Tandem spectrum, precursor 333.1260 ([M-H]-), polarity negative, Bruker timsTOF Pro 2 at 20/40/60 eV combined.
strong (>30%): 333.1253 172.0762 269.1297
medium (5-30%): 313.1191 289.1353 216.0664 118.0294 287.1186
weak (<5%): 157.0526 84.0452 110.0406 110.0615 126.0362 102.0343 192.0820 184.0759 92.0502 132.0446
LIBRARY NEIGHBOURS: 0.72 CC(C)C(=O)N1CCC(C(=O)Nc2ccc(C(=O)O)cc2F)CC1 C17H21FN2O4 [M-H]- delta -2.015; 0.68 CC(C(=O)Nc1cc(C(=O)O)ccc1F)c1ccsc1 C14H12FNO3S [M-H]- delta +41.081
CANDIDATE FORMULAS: C9H21ClF2N6O3 (+0.3 ppm), C17H19FN2O4 (+1.2 ppm), C13H24ClN4O2P (+2.2 ppm); 64 CHNOPSFCl formulas within 10 ppm
FORMULA: C17H19FN2O4
FRAGMENTS: 313.1191 C17H17N2O4-; 289.1353 C16H18FN2O2-; 269.1297 C16H17N2O2-; 216.0664 C12H10NO3-; 172.0762 C11H10NO-
SMILES: O=C(O)c1ccc(NC(=O)C2CCCN(C(=O)C3CC3)C2)c(F)c1
